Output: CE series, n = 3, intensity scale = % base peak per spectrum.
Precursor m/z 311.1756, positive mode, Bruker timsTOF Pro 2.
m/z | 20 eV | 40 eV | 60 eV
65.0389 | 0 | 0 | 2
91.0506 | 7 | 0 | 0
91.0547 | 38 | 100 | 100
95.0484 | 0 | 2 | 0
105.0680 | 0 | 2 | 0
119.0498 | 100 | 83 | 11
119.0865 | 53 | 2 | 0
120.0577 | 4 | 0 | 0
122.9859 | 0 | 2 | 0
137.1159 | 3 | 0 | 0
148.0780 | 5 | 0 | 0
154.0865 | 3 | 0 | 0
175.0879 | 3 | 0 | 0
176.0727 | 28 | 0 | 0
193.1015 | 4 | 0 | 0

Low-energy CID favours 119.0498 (C8H7O+), whereas high-energy CID favours 91.0547 (C7H7+).
Q: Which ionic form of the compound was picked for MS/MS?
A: [M+H]+
Q: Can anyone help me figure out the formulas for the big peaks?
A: 176.0727 C10H10NO2+, 119.0865 C9H11+, 119.0498 C8H7O+, 91.0547 C7H7+
Q: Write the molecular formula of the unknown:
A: C19H22N2O2
Q: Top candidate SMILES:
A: CCC(NC(=O)CNC(=O)c1ccccc1C)c1ccccc1
